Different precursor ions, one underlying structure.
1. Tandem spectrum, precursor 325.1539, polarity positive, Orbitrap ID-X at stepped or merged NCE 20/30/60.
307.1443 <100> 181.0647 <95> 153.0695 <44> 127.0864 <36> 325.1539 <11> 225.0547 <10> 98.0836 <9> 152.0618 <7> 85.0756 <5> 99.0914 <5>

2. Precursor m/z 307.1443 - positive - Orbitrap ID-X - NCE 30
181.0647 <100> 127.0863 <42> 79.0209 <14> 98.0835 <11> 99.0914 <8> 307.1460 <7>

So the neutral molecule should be 324.1466 from 325.1539 as [M+H]+; 324.1476 from 307.1443 as [M+H-H2O]+.
- Chemical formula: C19H20N2O3
- What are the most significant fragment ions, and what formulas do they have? from the [M+H-H2O]+ precursor, 181.0647 C13H9O+, 127.0863 C6H11N2O+, 99.0914 C5H11N2+, 98.0835 C5H10N2+
- Enter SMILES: CN1CCN(C(=O)c2ccccc2-c2ccccc2C(=O)O)CC1
